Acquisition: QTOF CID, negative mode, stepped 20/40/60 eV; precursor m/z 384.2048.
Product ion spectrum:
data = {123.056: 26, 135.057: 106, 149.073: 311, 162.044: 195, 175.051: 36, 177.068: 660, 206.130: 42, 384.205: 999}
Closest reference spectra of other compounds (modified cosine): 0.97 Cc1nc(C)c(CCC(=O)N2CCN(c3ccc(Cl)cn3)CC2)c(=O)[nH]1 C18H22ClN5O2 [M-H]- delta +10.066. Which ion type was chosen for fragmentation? [M-H]-. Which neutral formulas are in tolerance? C20H27N5O3 (+1.8 ppm), C16H32FNO8 (+2.3 ppm), C18H37Cl2NO3 (-7.7 ppm), C20H32FNO3S (+8.8 ppm); 52 CHNOPSFCl formulas within 10 ppm. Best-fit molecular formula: C20H27N5O3. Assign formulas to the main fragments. 177.068 C9H9N2O2-, 149.073 C8H9N2O-, 135.057 C7H7N2O-. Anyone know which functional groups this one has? amide; pyridine; piperazine; pyrimidine. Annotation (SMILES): CCOc1cccc(N2CCN(C(=O)CCc3c(C)nc(C)[nH]c3=O)CC2)n1.
